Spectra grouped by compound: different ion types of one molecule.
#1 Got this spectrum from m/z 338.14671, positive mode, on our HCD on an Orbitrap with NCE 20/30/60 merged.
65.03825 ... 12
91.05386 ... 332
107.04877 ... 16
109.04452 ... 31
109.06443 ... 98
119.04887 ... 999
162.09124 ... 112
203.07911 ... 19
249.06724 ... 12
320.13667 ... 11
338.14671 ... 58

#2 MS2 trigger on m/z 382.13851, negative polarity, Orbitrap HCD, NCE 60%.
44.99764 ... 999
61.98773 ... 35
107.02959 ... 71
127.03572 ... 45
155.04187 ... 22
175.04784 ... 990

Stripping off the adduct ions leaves 337.1394 from 338.14671 as [M+H]+, 337.1403 from 382.13851 as [M+HCOO]-.
Formula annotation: C17H18F3N3O. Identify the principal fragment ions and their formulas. from the [M+H]+ precursor, 162.09124 C10H12NO+, 119.04887 C8H7O+, 91.05386 C7H7+. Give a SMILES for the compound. Cc1ccccc1C(=O)NCCn1nc(C(F)(F)F)cc1C1CC1.
